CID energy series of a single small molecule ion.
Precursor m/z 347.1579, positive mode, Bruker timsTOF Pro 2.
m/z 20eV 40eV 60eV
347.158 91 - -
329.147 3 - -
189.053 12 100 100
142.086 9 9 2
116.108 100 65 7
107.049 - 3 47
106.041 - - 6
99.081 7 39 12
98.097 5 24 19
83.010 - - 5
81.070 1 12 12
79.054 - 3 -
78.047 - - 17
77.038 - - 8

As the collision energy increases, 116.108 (C6H14NO+) gives way to 189.053 (C9H8F3O+) as the dominant ion.
- In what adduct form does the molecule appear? [M+H]+
- Assigned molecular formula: C16H21F3N2O3
- Predicted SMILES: CC1(CO)CCCN1C(=O)NCc1ccc(OCC(F)(F)F)cc1
